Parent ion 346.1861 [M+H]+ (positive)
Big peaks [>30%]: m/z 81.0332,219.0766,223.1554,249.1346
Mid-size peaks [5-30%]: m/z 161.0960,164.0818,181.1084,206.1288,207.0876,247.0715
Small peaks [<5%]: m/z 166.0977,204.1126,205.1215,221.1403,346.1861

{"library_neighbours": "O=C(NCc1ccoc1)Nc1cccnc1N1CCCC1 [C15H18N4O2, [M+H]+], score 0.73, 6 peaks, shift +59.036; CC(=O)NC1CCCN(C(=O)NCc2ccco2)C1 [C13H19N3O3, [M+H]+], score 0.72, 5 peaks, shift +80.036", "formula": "C17H23N5O3", "groups": "urea; pyrrolidine; furan", "smiles": "c1(N2CCC(NC(=O)NCc3ccco3)C2)nccnc1OCCC", "name": "1-[(FURAN-2-YL)METHYL]-3-[1-(3-PROPOXYPYRAZIN-2-YL)PYRROLIDIN-3-YL]UREA", "instrument": "Orbitrap ID-X", "collision_energy": "NCE 30%"}
